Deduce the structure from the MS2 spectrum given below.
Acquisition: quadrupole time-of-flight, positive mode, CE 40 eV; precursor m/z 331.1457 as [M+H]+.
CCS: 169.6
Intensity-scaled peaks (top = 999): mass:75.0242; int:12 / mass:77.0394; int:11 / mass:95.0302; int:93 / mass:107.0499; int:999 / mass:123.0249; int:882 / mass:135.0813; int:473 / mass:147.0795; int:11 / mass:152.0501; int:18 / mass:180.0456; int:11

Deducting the [M+H]+ adduct from the precursor gives 331.1457 - 1.0073 = 330.1384 Da.
At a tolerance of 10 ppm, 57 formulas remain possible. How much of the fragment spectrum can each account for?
C11H19FN8OS -0.7 ppm, 100%
C18H19FN2O3 +1.4 ppm, 100%
C15H20F2N2O4 -2.1 ppm, 100%
C11H16F2N8O2 +6.0 ppm, 100%
Both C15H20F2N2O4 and C18H19FN2O3 rationalize the MS/MS pattern to the same extent, and the correct formula is C18H19FN2O3 (+1.4 ppm, RDBE 10).
Annotated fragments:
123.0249 C7H4FO+, loss of C11H16N2O2
95.0302 C6H4F+, loss of C12H16N2O3
Fragment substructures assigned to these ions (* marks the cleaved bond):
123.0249 *C(=O)c1cccc(F)c1
95.0302 *c1cccc(F)c1
The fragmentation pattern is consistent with c1(C(=O)NCC(=O)NC(C)Cc2ccc(O)cc2)cccc(F)c1, formula C18H19FN2O3.
Alternative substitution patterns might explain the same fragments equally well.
